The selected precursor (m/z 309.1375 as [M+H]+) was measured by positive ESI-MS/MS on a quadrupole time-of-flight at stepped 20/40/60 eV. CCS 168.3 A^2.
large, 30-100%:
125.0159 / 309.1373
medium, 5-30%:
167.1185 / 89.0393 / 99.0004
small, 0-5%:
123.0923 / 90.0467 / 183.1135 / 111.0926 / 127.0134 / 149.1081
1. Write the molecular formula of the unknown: C16H21ClN2O2
2. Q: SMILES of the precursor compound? Cc1nn(CC(O)COCc2ccccc2Cl)c(C)c1C
